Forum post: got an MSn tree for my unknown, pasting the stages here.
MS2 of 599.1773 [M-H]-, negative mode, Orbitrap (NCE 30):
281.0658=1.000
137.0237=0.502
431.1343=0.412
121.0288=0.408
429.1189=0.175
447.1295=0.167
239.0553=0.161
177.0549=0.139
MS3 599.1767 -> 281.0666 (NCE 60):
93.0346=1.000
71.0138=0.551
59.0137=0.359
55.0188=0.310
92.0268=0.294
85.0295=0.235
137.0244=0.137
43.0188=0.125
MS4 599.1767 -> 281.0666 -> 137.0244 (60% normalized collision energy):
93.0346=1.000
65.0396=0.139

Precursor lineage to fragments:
C30H31O13- -(C17H18O6)-> C13H13O7- -(C6H8O4)-> C7H5O3-
{"formula": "C30H32O13", "class": "Lipids and lipid-like molecules / Prenol lipids", "smiles": "OC12CC3(C)OC(O1)C1(COC(=O)c4ccccc4)C2CC31OC1OC(COC(=O)c2ccc(O)cc2)C(O)C(O)C1O", "name": "mudanpioside C", "main_genus": "Paeonia"}
